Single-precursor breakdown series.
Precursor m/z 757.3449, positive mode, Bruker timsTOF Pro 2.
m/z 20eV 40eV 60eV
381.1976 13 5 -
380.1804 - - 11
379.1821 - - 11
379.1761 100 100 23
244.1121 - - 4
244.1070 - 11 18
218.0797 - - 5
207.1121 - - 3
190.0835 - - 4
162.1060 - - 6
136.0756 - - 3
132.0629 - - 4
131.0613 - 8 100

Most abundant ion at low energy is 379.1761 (C21H23N4O3+); at high energy it is 131.0613 (C8H7N2+).
{"adduct": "[2M+H]+", "fragments": "379.1761 C21H23N4O3+; 244.1070 C13H14N3O2+; 131.0613 C8H7N2+", "formula": "C21H22N4O3", "smiles": "COc1cccc(N2CC(C(=O)N(C)Cc3nc4ccccc4[nH]3)CC2=O)c1", "name": "N-[(1H-1,3-benzodiazol-2-yl)methyl]-1-(3-methoxyphenyl)-N-methyl-5-oxopyrrolidine-3-carboxamide"}
